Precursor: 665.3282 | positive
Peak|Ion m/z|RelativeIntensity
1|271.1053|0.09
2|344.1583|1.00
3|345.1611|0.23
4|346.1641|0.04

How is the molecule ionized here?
[2M+Na]+
Assigned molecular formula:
C16H23N3O4
Precursor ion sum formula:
C32H46N6NaO8+
Interpreted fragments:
344.1583 C16H23N3NaO4+, 271.1053 C13H16N2NaO3+
Functional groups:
amide, alcohol, methoxy, pyridine, piperidine
SMILES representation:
CNC(=O)CC1(O)CCCN(C(=O)c2ccc(C)nc2OC)C1
Instrument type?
Bruker timsTOF Pro 2
CE:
20/40/60 eV combined
Collision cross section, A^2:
249.7
